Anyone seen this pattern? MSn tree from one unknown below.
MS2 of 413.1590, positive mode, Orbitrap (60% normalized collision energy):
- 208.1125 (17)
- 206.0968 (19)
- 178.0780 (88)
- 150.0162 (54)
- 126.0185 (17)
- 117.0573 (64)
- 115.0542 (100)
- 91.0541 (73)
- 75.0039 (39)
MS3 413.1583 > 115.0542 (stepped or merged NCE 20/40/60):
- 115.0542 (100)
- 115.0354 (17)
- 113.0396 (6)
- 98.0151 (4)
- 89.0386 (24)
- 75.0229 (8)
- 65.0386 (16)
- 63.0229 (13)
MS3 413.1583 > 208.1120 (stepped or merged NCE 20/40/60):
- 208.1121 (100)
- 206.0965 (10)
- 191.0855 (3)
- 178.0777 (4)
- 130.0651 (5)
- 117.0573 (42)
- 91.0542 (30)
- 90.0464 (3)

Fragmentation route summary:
C22H20F3N4O+ -(C13H13F3N4O)-> C9H7+
C22H20F3N4O+ -(C7H6F3N3O)-> C15H14N+
adduct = [M+H]+
formula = C22H19F3N4O
smiles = c1ccccc1C1CN(C(=O)c2nnn(C3CC3)c2C(F)(F)F)Cc2ccccc21
